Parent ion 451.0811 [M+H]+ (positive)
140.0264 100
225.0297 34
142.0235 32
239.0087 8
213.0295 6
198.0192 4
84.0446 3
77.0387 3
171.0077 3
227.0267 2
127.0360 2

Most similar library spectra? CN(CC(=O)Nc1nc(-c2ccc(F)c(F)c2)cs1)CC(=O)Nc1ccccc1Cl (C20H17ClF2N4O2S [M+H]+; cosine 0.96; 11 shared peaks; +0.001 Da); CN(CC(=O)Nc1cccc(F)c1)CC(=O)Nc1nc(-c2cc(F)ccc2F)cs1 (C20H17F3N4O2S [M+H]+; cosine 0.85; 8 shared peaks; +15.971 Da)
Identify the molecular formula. C20H17ClF2N4O2S
Exercise: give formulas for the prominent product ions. 239.0087 C10H5F2N2OS+; 225.0297 C10H7F2N2S+; 213.0295 C9H7F2N2S+; 198.0192 C9H6F2NS+; 84.0446 C4H6NO+
Anyone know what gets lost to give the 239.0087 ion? C10H13ClN2O
Molecular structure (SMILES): CN(CC(=O)Nc1nc(-c2cc(F)ccc2F)cs1)CC(=O)Nc1ccccc1Cl
Instrument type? Bruker timsTOF Pro 2
Energy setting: 60 eV
Collision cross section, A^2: 203.8
